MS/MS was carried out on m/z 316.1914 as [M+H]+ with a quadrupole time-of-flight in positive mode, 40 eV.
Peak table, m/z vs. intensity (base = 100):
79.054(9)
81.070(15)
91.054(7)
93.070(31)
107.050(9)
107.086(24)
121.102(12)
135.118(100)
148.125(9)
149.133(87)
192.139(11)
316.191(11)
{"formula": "C19H25NO3", "smiles": "O=C(COc1ccccc1O)NCC12CC3CC(CC(C3)C1)C2"}
